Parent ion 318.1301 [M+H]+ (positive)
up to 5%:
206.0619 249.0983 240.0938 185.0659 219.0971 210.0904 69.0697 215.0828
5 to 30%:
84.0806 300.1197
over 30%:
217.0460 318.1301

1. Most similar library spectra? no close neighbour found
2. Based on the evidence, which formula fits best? C18H17F2NO2
3. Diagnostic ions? 84.0806 = tetrahydropyridinium (piperidine type)
4. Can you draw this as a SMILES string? c1(-c2c(F)cccc2F)cccc(C(=O)N2CCCC(O)C2)c1
5. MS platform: Orbitrap ID-X
6. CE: 20% (normalized)
